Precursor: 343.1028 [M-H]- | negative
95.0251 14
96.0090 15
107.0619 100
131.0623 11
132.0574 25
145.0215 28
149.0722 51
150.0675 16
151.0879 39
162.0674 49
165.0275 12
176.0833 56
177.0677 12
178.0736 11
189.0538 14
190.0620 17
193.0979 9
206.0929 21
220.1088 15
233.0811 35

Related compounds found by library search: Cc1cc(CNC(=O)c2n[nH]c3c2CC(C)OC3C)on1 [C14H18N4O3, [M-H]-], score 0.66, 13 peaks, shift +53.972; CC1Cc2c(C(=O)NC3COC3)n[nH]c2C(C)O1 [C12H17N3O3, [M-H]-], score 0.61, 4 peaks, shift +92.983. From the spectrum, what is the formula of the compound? C14H15F3N4O3. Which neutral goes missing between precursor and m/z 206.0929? C4H2F3NO. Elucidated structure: c1c(C(F)(F)F)noc1CNC(=O)c1n[nH]c2c1CC(C)OC2C. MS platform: Bruker timsTOF Pro 2. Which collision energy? 40 eV. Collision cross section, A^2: 179.0.
